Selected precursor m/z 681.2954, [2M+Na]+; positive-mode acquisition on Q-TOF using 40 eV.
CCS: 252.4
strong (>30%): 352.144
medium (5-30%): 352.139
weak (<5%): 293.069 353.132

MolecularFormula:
C18H20FN3O2
Peak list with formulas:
293.069 C15H11FN2NaO2+
Predicted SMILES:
CC(C)NC(=O)NCc1cccc(NC(=O)c2ccc(F)cc2)c1
